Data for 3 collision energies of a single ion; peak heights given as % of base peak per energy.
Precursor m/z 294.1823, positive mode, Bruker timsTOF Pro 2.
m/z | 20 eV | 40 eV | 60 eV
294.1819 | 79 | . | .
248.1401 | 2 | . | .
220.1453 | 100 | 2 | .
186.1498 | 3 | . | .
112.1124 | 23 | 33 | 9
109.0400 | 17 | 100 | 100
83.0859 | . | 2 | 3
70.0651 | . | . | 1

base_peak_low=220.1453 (C12H18N3O+); base_peak_high=109.0400 (C5H5N2O+)
{"adduct": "[M+H]+", "fragments": "220.1453 C12H18N3O+; 112.1124 C7H14N+; 109.0400 C5H5N2O+", "formula": "C15H23N3O3", "smiles": "CCOC(=O)C1(C(C)C)CCN(C(=O)c2cc(C)n[nH]2)C1"}
